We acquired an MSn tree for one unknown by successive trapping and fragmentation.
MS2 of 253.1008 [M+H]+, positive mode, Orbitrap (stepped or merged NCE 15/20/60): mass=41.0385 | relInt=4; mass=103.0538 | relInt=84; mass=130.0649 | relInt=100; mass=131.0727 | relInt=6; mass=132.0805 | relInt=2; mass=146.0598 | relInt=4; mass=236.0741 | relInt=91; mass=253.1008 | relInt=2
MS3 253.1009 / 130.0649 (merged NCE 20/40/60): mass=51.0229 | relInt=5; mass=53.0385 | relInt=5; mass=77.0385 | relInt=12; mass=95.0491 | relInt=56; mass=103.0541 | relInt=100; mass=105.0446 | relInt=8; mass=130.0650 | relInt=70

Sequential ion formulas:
C12H17N2O2S+, minus C3H9NO2S gives C9H8N+
Q: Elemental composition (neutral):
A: C12H16N2O2S
Q: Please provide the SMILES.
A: NC1c2ccccc2CC1NS(=O)(=O)C1CC1
